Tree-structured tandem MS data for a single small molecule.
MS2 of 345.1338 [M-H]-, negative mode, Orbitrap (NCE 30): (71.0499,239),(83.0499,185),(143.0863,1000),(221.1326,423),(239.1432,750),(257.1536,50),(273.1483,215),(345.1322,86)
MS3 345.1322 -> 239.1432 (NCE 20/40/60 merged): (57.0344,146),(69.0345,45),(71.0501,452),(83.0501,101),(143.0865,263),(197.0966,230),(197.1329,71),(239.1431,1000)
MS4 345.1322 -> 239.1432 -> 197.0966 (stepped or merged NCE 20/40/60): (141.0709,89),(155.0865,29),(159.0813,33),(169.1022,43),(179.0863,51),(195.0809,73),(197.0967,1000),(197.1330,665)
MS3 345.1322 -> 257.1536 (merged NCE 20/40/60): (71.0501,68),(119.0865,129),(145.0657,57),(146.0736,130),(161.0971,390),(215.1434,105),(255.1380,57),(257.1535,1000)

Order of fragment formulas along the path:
C19H21O6- -(C2H2O5)-> C17H19O- -(C3H6)-> C14H13O-
C19H21O6- -(C2O4)-> C17H21O2-
FORMULA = C19H22O6
CLASS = Lipids and lipid-like molecules > Prenol lipids > Terpene lactones
SMILES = C12(O)CCC3C4=CC5OC(=O)C(C)(C5O)C4C(C(=O)O)C3(CC1=C)C2
NAME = Gibberellic Acid 3-Isolactone
